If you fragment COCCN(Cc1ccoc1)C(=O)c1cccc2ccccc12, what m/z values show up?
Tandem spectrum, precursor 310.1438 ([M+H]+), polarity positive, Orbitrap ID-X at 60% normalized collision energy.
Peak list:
intense (>30%) at m/z 81.033,145.064,155.049.
moderate (5-30%) at m/z 53.038,127.054,178.078,179.085.
